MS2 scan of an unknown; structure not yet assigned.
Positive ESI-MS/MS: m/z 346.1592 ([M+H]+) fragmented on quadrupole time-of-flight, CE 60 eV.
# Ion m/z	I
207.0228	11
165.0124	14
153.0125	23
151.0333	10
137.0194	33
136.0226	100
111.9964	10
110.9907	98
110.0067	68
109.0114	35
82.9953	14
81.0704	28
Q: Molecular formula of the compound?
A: C18H23N3O2S
Q: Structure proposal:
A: O=C(CCc1nnc(-c2ccsc2)o1)N1CCCC2CCCCC21
Q: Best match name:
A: 1-(decahydroquinolin-1-yl)-3-[5-(thiophen-3-yl)-1,3,4-oxadiazol-2-yl]propan-1-one
